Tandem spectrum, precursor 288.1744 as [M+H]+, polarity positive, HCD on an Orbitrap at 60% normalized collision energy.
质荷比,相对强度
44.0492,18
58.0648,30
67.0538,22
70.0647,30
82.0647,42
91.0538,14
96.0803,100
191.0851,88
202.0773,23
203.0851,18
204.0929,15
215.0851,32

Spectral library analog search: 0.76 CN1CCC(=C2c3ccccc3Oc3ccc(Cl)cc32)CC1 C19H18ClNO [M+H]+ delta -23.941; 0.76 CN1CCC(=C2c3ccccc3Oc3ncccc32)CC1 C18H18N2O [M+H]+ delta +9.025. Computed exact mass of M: 287.1674. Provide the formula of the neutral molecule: C21H21N. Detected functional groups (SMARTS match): tertiary amine, benzene ring. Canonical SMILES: CN1CCC(=C2c3ccccc3C=Cc3ccccc32)CC1. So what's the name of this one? Cyproheptadine.
